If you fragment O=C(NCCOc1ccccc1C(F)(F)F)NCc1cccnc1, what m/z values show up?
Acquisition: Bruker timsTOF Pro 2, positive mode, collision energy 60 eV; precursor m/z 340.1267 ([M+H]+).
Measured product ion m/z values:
# dominant (> 30 %)
92.0498 [C6H6N+]	93.0575 [C6H7N+]	107.0607 [C6H7N2+]	135.0559
# intermediate (5–30 %)
65.0387 [C5H5+]	80.0494 [C5H6N+]	91.0543 [C7H7+]	120.0452	146.0605 [C9H8NO+]	166.0667 [C9H9FNO+]
# minor (≤ 5 %)
79.0417 [C5H5N+]	109.0762 [C6H9N2+]	117.0451 [C7H5N2+]	118.0649 [C8H8N+]	121.0396	150.0673
CCS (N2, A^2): 169.7
